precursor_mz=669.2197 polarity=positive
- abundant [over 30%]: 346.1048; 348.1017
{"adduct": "[2M+Na]+", "neutral_mass": "323.1149", "formula": "C14H18ClN5O2", "rdbe": "8", "instrument": "Bruker timsTOF Pro 2", "collision_energy": "20 eV", "ccs": "279.8"}
